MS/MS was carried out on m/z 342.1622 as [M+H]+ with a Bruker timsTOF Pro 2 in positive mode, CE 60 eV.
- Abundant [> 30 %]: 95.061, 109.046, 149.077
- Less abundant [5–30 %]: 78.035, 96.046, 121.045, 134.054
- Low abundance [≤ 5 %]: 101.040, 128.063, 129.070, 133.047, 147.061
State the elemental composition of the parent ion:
C19H21FN3O2+
Which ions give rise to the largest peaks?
149.077 C10H10F+; 121.045 C8H6F+; 109.046 C7H6F+
The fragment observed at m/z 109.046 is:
C7H6F+
Going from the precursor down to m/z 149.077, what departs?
C9H11N3O2
Identify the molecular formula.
C19H20FN3O2
functional_groups:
amide, benzene ring, pyridine, aryl fluoride
Candidate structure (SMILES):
O=C(CCNC(=O)C1(c2cccc(F)c2)CCC1)Nc1ccncc1
